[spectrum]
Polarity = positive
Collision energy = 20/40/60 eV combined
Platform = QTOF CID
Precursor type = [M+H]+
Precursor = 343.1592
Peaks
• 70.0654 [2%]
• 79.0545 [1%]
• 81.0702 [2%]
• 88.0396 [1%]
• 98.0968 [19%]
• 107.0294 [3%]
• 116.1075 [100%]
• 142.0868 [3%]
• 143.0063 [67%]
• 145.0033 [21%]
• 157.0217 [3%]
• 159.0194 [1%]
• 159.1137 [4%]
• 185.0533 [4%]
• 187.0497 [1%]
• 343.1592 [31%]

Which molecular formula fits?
C17H24ClFN2O2
What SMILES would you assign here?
CC(C)C(NC(=O)N1CCCC(CO)C1)c1ccc(Cl)cc1F
